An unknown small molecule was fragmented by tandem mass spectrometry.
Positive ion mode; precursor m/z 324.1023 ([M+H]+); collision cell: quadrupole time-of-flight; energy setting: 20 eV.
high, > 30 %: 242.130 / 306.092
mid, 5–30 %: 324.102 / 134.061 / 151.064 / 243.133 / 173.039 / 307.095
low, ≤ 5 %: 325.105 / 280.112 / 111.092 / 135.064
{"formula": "C14H17N3O4S", "smiles": "CCn1cc(S(=O)(=O)N(C)c2ccccc2C(=O)O)nc1C"}
